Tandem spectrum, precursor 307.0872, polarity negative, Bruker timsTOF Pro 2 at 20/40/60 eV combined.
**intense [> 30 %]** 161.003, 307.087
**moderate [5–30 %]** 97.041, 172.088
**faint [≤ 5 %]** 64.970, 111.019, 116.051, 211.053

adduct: [M-H]-
formula: C13H16N4O3S
smiles: Cc1onc(N)c1S(=O)(=O)NCc1ccc2c(c1)CNC2
